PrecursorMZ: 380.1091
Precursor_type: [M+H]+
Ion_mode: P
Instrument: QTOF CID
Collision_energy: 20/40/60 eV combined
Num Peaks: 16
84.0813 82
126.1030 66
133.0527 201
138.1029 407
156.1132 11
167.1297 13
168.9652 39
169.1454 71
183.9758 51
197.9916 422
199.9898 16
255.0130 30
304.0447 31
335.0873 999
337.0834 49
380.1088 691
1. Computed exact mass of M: 379.1008
2. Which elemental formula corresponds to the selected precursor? C16H23BrN5O+
3. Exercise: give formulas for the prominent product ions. 335.0873 C15H20BrN4+, 304.0447 C14H15BrN3+, 197.9916 C8H9BrN+, 183.9758 C7H7BrN+, 169.1454 C8H17N4+, 168.9652 C7H6Br+, 138.1029 C7H12N3+, 126.1030 C6H12N3+
4. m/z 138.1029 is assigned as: C7H12N3+
5. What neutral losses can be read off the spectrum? CH3NO (formamide (or NH3 + CO)) to 335.0873
6. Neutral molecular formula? C16H22BrN5O
7. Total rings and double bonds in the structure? 8
8. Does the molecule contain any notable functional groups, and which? amide; tertiary amine; benzene ring; aryl bromide
9. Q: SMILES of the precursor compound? n1[nH]c(C(C)(C)C)nc1CN(C)C(C(N)=O)c1cccc(Br)c1
